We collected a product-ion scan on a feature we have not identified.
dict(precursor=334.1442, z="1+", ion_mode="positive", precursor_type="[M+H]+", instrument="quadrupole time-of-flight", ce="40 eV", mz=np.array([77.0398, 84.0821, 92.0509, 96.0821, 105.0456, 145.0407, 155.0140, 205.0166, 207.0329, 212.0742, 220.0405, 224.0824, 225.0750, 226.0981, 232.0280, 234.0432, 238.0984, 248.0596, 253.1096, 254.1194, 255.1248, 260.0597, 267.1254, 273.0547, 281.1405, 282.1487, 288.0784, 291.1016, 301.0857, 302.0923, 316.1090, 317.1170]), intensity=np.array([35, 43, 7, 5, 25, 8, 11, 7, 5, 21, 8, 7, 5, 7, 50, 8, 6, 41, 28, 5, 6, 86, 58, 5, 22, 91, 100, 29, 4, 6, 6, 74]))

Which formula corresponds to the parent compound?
C16H20ClN5O
Substance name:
5-[4-(2-aminoethyl)piperazin-1-yl]-4-chloro-2-phenyl-2,3-dihydropyridazin-3-one
Candidate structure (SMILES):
NCCN1CCN(c2cnn(-c3ccccc3)c(=O)c2Cl)CC1
